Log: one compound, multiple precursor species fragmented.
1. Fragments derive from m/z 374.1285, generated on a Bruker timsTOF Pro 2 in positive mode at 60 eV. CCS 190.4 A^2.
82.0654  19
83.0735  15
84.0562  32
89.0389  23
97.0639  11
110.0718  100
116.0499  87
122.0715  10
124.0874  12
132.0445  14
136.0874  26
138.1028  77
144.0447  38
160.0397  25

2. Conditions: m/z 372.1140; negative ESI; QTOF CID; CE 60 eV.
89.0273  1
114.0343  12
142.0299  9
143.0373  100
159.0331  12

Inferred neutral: 373.1212 from 374.1285 as [M+H]+, 373.1213 from 372.1140 as [M-H]-
Formula	C17H19N5O3S
Fragments	from the [M-H]- precursor, 159.0331 C4H7N4OS-; 142.0299 C9H4NO-
Smiles	c1(C2CCCN(S(=O)(=O)c3ccc4[nH]c(=O)ccc4c3)C2)nncn1C
